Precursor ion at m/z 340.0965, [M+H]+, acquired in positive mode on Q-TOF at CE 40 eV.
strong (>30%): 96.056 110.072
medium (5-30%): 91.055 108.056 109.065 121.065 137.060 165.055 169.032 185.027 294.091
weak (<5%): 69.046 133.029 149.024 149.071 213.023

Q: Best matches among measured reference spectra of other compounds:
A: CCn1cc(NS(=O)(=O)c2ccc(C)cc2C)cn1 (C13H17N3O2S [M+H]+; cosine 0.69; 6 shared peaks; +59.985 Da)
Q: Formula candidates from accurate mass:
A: C14H17N3O5S (+1.0 ppm), C18H9N7O (+7.0 ppm), C10H18F5N3S2 (+8.8 ppm), C10H18F4NO5P (+9.9 ppm); 85 CHNOPSFCl formulas within 10 ppm
Q: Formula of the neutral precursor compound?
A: C14H17N3O5S
Q: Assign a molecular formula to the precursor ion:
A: C14H18N3O5S+
Q: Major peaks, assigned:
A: 294.091 C13H16N3O3S+; 185.027 C8H9O3S+; 169.032 C8H9O2S+; 137.060 C8H9O2+; 121.065 C8H9O+; 110.072 C5H8N3+; 109.065 C7H9O+; 96.056 C4H6N3+
Q: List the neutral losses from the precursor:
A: CH2O2 (formic acid (or H2O + CO)) to 294.091
Q: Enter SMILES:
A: c1(NS(=O)(=O)c2ccc(OC)c(CC(=O)O)c2)cnn(CC)c1
